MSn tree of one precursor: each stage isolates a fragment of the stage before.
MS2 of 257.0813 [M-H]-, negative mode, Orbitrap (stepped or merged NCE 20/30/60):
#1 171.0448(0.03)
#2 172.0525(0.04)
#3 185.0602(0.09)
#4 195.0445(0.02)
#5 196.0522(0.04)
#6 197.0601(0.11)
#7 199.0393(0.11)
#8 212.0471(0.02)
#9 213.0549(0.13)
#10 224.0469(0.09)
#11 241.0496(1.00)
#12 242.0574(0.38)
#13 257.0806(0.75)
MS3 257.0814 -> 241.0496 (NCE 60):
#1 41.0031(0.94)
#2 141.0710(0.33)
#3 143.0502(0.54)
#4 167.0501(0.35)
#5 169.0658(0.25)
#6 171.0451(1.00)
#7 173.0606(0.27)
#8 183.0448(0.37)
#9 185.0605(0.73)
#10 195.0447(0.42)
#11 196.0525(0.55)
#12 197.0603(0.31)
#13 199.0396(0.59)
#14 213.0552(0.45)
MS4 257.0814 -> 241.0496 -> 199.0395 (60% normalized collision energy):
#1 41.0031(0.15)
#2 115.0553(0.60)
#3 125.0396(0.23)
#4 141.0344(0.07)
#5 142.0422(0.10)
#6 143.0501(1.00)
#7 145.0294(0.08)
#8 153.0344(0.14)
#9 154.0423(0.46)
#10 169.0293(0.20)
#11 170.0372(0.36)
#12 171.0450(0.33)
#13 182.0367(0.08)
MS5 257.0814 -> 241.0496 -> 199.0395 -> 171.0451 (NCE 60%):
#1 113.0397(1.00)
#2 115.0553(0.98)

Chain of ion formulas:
C15H13O4- -(CH4)-> C14H9O4- -(C2H2O)-> C12H7O3- -(CO)-> C11H7O2-
1. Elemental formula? C15H14O4
2. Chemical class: Phenylpropanoids and polyketides / Stilbenes
3. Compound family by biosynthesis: Shikimates and Phenylpropanoids > Stilbenoids
4. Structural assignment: COc1cc(C=Cc2cc(O)cc(O)c2)ccc1O
5. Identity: Isorhapontigenin
